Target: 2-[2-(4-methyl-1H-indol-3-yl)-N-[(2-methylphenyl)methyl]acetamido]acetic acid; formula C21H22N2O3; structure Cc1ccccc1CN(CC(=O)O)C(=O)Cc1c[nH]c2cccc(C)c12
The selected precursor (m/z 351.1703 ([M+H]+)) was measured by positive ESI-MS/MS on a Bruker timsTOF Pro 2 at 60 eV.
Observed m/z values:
(105.0706,100),(144.0819,59),(77.0390,25),(79.0545,22),(103.0550,17),(143.0741,7),(232.1108,7),(218.0968,6),(156.0811,6),(115.0550,5),(142.0646,3),(91.0548,2),(217.0904,2),(231.1050,2)
CCS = 183.5
